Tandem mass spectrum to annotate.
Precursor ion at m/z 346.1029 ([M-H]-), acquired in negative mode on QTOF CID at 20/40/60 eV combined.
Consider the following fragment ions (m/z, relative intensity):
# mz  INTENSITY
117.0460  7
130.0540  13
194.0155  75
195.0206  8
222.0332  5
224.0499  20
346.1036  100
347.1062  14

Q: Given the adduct [M-H]-, what is the neutral mass? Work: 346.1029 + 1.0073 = 347.1102 Da.
formula_candidates=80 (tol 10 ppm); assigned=C17H18FN3O2S; error=-0.6 ppm; rdbe=10
The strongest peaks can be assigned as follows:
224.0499 C9H10N3O2S-, loss of C8H7F
222.0332 C9H8N3O2S-, loss of C8H9F
194.0155 C8H6N2O2S-, loss of C9H11FN
130.0540 C8H6N2-, loss of C9H11FNO2S
117.0460 C7H5N2-, loss of C10H12FNO2S
Substructure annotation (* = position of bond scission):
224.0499 *N(C)CC1=Nc2ccccc2S(=O)(=O)N1
222.0332 *N(C)CC1=Nc2ccccc2S(=O)(=O)N1
194.0155 *CC1=Nc2ccccc2S(=O)(=O)N1
The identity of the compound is CN(CCc1ccc(F)cc1)CC1=Nc2ccccc2S(=O)(=O)N1, formula C17H18FN3O2S.
